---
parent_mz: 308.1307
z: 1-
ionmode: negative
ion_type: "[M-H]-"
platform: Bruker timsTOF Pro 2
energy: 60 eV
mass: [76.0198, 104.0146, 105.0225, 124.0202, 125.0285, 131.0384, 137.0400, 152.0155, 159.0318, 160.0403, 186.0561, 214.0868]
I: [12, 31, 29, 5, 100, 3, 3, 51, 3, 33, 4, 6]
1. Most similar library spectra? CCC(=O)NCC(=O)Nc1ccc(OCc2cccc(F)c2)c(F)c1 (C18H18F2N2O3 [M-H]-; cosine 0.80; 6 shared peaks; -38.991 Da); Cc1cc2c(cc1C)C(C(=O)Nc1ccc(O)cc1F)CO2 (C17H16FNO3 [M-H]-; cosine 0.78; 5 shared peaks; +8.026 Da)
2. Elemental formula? C16H20FNO4
3. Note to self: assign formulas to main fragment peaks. 160.0403 C9H6NO2-, 152.0155 C7H3FNO2-, 125.0285 C6H4FNO-
4. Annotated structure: CCOc1ccc(NC(=O)C2CCCC(C(=O)O)C2)c(F)c1
